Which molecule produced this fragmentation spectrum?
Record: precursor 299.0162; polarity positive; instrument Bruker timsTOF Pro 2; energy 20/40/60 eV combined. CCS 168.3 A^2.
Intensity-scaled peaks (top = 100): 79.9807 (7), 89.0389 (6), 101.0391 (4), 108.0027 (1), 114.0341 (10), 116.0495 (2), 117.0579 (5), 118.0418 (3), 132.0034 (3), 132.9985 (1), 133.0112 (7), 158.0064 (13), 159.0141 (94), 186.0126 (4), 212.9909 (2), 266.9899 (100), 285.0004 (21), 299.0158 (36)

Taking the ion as [M+H]+, the neutral mass is 299.0162 - 1.0073 = 298.0089 Da.
75 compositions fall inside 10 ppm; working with C11H10N2O4S2 (+2.4 ppm; RDBE 8).
Here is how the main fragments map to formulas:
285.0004 C10H9N2O4S2+, loss of CH2
266.9899 C10H7N2O3S2+, loss of methanol (CH4O)
158.0064 C9H4NS+, loss of C2H7NO4S
79.9807 H2NO2S+, loss of C11H9NO2S
Likely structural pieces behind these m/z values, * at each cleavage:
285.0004 *OC(=O)c1nc(-c2ccc(S(N)(=O)=O)cc2)cs1
266.9899 *C(=O)c1nc(-c2ccc(S(N)(=O)=O)cc2)cs1
158.0064 *c1ccc(-c2csc(*)n2)cc1
79.9807 *S(N)(=O)=O
This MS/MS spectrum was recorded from O=S(N)(=O)c1ccc(-c2csc(C(=O)OC)n2)cc1, which has the formula C11H10N2O4S2.
